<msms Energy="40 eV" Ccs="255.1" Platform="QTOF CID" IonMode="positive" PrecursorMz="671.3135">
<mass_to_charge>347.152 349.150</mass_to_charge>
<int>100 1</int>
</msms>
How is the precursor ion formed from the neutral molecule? [2M+Na]+. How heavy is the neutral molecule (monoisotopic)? 324.1620. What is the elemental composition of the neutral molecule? C15H24N4O2S.
